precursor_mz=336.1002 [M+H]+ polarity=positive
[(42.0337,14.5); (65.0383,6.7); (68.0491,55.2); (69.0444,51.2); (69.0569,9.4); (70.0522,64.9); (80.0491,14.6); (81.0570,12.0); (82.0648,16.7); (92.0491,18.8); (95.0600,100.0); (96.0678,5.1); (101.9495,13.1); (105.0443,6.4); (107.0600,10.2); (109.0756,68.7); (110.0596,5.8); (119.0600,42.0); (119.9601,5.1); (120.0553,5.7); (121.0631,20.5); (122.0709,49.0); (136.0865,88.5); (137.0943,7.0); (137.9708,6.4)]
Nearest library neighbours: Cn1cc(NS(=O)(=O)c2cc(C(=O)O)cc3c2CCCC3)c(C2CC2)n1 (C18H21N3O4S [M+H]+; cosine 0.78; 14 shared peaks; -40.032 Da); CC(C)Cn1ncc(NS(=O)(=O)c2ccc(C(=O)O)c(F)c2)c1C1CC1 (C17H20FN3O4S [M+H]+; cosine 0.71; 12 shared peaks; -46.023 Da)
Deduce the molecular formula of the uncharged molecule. C15H17N3O4S
Tentative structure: Cn1cc(NS(=O)(=O)c2ccc(CC(=O)O)cc2)c(C2CC2)n1
MS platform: Orbitrap ID-X
Energy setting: NCE 60%
